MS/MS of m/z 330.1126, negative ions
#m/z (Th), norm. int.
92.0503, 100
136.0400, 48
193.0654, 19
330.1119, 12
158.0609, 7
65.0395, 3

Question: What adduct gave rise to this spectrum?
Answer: [M-H]-
Question: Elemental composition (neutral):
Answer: C21H17NO3
Question: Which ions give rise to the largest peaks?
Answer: 193.0654 C14H9O-, 158.0609 C10H8NO-, 136.0400 C7H6NO2-, 92.0503 C6H6N-
Question: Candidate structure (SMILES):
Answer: CC(=CC(=O)Nc1ccccc1C(=O)O)c1ccc2ccccc2c1
Question: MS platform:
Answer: Orbitrap ID-X, MSn scans merged into one pseudo-MS2
Question: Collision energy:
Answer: NCE 20/30/40/60 merged
